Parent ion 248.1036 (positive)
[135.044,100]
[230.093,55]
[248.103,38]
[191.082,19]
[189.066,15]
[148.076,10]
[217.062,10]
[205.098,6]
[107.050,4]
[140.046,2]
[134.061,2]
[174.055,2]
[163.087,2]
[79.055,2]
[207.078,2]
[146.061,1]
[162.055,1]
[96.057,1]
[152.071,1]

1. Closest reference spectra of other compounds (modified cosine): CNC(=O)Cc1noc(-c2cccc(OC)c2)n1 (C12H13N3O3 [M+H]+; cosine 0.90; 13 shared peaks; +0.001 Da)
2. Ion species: [M+H]+
3. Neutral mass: 247.0957
4. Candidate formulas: C7H16F3N3OS (-1.2 ppm), C12H13N3O3 (+2.6 ppm), C11H18ClNO3 (-4.8 ppm), C9H17ClF3NO (+5.0 ppm), C12H13F4N (-8.5 ppm); 14 CHNOPSFCl formulas within 10 ppm
5. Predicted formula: C12H13N3O3
6. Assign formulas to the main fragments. 230.093 C12H12N3O2+; 217.062 C11H9N2O3+; 191.082 C10H11N2O2+; 189.066 C10H9N2O2+; 107.050 C7H7O+
7. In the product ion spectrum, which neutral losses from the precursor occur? H2O (water) to 230.093; CH5N (methylamine) to 217.062
8. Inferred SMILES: CNC(=O)Cc1noc(-c2cccc(O)c2C)n1
9. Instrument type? Bruker timsTOF Pro 2
10. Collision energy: 20 eV
11. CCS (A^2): 153.6
